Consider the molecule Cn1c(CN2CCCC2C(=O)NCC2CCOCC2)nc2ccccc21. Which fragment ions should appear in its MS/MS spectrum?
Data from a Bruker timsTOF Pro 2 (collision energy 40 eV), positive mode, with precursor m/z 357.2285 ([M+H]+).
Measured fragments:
145.0765 100 "C9H9N2+"; 70.0652 18 "C4H8N+"
128.1076 14 "C7H14NO+"; 214.1343 13 "C13H16N3+"
225.1601 11 "C12H21N2O2+"; 84.0809 10 "C5H10N+"
97.0651 3 "C6H9O+"; 133.0764 2 "C8H9N2+"
